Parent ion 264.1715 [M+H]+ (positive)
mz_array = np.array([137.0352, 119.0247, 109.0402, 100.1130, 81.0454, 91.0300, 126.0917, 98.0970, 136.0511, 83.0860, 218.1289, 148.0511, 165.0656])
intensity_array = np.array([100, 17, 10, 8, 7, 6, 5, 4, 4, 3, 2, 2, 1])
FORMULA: C14H21N3O2
SMILES: CCOc1ncccc1NC(=O)N1CCCCCC1
INSTRUMENT: Bruker timsTOF Pro 2
COLLISION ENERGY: 40 eV
CCS: 163.8
